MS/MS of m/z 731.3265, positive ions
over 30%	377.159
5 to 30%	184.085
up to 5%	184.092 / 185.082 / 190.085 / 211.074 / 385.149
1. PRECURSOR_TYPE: [2M+Na]+
2. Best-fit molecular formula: C19H22N4O3
3. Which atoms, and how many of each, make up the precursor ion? C38H44N8NaO6+
4. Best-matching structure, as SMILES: COc1ccc(CNC(=O)NCCc2cn3ccccc3n2)cc1OC
5. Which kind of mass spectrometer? Bruker timsTOF Pro 2
6. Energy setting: 40 eV
7. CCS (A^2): 262.9
